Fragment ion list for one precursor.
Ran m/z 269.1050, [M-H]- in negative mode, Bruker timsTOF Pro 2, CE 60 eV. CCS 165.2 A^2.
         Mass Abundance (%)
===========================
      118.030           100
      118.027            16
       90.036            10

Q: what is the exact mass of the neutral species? 270.1117
What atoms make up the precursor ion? C14H13N4O2-
Propose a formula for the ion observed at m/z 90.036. C6H4N-
Formula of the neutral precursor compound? C14H14N4O2
Count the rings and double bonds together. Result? 10
Please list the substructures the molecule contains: amide; nitrile; benzene ring; pyrazole
In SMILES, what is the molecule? c1cccc(OCC(=O)Nc2c(C)n[nH]c2C)c1C#N
